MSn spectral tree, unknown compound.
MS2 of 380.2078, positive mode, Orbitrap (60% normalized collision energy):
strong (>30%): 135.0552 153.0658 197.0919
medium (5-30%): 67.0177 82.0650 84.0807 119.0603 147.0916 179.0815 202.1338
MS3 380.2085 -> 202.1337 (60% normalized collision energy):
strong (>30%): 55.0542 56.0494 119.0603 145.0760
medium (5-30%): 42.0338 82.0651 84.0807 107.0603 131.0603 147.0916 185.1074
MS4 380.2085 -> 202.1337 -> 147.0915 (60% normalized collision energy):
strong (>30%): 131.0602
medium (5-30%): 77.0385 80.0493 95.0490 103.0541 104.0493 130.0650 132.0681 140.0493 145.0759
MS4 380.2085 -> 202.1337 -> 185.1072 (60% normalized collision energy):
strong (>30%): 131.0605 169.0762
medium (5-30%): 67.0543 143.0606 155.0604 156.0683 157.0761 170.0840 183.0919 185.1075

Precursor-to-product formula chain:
C21H26N5O2+ -(C9H10N2O2)-> C12H16N3+ -(C3H5N)-> C9H11N2+
C21H26N5O2+ -(C9H10N2O2)-> C12H16N3+ -(H3N)-> C12H13N2+
Adduct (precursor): [M+H]+
Assigned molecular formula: C21H25N5O2
In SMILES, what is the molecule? CC1Cc2c(C(=O)N3CCC(c4c[nH]c5ncccc45)CC3)n[nH]c2C(C)O1
